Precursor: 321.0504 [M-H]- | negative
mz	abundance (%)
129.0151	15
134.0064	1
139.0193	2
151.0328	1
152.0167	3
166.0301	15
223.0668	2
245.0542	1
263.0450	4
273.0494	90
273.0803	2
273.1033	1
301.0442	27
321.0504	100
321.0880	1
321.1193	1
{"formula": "C15H12F2N2O2S", "fragments": "301.0442 C15H10FN2O2S-; 273.0494 C14H10FN2OS-; 263.0450 C13H9F2N2S-", "smiles": "Cc1sc(NC(=O)COc2ccc(F)cc2F)c(C#N)c1C", "name": "N-(3-cyano-4,5-dimethylthiophen-2-yl)-2-(2,4-difluorophenoxy)acetamide", "instrument": "Orbitrap ID-X", "collision_energy": "NCE 20"}
